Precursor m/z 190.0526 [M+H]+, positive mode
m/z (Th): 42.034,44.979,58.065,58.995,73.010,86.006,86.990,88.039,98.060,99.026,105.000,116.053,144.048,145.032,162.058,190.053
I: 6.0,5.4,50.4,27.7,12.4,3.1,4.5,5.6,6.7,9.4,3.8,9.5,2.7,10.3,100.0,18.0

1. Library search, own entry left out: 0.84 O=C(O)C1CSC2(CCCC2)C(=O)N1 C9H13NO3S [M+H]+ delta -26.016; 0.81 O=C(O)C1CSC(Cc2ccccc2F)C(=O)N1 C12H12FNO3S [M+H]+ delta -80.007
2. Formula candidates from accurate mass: C8H4FN5 (+1.3 ppm), C4H9F2NO5 (+2.4 ppm), C7H11NO3S (-3.4 ppm), C5H5F2N5O (-4.7 ppm)
3. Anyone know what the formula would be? C7H11NO3S
4. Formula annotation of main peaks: 162.058 C6H12NO2S+, 145.032 C6H9O2S+, 116.053 C5H10NS+, 99.026 C5H7S+, 98.060 C5H8NO+, 73.010 C3H5S+, 58.995 C2H3S+, 58.065 C3H8N+
5. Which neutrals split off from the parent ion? CO (carbon monoxide) to 162.058; CH3NO (formamide (or NH3 + CO)) to 145.032
6. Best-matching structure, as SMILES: CC1(C)SCC(C(=O)O)NC1=O
7. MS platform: Orbitrap ID-X
8. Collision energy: stepped or merged NCE 20/30/60
